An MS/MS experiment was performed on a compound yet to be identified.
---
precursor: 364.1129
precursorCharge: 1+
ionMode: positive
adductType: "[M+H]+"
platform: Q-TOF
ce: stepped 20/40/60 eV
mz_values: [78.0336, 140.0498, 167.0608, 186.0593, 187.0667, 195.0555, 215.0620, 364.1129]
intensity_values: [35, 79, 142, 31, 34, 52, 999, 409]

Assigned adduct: [M+H]+. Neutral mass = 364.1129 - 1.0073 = 363.1056 Da.
Formula: C17H18FN3O3S, +0.9 ppm, RDBE 10 (one of 106 candidates at 10 ppm).
Peak-by-peak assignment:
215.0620 C12H8FN2O+, loss of C5H11NO2S
195.0555 C12H7N2O+, loss of C5H12FNO2S
187.0667 C11H8FN2+, loss of C6H11NO3S
167.0608 C11H7N2+, loss of C6H12FNO3S
78.0336 C5H4N+, loss of C12H15FN2O3S
Here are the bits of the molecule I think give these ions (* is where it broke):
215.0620 *C(=O)c1cccnc1Nc1ccccc1F
195.0555 *C(=O)c1cccnc1Nc1ccccc1*
187.0667 *c1cccnc1Nc1ccccc1F
167.0608 *c1ccccc1Nc1ncccc1*
Note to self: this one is CC1CN(C(=O)c2cccnc2Nc2ccccc2F)CCS1(=O)=O, C17H18FN3O3S.
